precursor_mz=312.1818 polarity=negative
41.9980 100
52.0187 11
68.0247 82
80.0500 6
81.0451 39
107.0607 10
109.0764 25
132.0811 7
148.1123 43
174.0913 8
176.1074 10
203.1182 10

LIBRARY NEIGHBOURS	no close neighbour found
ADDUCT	[M-H]-
NEUTRAL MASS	313.1903
FORMULA	C17H23N5O
DIAGNOSTIC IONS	41.9980 = cyanate
SMILES	CC(C)(C)c1ccc(NC(=O)N2CC(Cn3ccnn3)C2)cc1
INSTRUMENT	Orbitrap ID-X
COLLISION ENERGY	NCE 60%
